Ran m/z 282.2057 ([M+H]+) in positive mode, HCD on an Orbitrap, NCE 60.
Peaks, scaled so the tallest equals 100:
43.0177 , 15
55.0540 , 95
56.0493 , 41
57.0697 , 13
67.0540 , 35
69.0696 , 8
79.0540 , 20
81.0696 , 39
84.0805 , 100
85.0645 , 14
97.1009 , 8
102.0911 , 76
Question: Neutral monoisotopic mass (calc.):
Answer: 281.1991
Question: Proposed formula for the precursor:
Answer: C16H28NO3+
Question: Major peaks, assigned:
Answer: 102.0911 C5H12NO+; 84.0805 C5H10N+; 55.0540 C4H7+
Question: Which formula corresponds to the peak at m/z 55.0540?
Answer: C4H7+
Question: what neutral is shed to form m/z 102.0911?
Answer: C11H16O2
Question: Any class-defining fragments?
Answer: 57.0697 = butyl cation
Question: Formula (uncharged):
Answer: C16H27NO3
Question: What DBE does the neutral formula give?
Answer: 4
Question: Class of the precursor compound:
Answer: Organoheterocyclic compounds > Pyrrolidines > N-acylpyrrolidines
Question: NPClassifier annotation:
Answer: Alkaloids > Ornithine alkaloids > Pyrrolidine alkaloids
Question: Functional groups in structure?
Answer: amide; ketone; alcohol; pyrrolidine
Question: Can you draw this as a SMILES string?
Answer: C(=O)(C(C)C(=O)CCCCC=CC)N1CCCC1CO
